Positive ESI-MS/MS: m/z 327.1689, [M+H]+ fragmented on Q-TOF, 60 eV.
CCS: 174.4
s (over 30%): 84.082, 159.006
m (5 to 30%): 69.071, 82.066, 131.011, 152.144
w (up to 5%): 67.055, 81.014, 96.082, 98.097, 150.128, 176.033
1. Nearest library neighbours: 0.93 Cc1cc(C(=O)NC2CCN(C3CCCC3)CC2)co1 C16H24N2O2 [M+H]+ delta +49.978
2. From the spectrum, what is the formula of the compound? C17H21F3N2O
3. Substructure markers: 84.082 = tetrahydropyridinium (piperidine type)
4. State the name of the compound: N-(1-cyclopentylpiperidin-4-yl)-2,3,4-trifluorobenzamide
5. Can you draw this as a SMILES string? O=C(NC1CCN(C2CCCC2)CC1)c1ccc(F)c(F)c1F
